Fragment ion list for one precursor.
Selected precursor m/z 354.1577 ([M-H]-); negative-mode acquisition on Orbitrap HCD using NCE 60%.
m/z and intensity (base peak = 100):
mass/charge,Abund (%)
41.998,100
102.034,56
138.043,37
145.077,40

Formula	C18H21N5O3
Groups	amide, imide, aniline nitrogen, nitrile, urea, benzene ring, piperidine
Smiles	CN1C(=O)NC2(CCN(C(=O)c3cc(C#N)cc(N(C)C)c3)CC2)C1=O
